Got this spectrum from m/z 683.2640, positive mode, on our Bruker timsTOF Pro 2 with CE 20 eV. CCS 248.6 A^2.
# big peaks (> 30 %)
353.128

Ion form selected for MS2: [2M+Na]+. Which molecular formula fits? C18H19FN2O3.
